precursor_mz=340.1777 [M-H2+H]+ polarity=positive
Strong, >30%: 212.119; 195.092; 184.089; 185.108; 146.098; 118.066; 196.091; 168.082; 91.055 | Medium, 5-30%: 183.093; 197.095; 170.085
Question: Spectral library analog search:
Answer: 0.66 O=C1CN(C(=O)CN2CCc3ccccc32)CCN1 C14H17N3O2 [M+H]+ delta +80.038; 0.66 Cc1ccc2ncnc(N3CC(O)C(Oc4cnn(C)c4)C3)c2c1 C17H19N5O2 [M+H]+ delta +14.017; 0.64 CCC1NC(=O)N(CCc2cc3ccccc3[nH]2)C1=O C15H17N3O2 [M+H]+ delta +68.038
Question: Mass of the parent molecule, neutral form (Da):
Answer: 341.1852
Question: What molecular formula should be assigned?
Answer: C18H23N5O2
Question: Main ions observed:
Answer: 212.119 C13H14N3+; 195.092 C13H11N2+; 185.108 C12H13N2+; 184.089 C11H10N3+; 168.082 C12H10N+
Question: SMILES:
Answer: COCCc1noc(CNc2cnn(-c3ccccc3C)c2CC)n1
Question: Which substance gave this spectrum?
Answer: 5-ethyl-N-{[3-(2-methoxyethyl)-1,2,4-oxadiazol-5-yl]methyl}-1-(2-methylphenyl)-1H-pyrazol-4-amine
Question: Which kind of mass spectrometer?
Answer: Bruker timsTOF Pro 2
Question: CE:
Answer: 40 eV
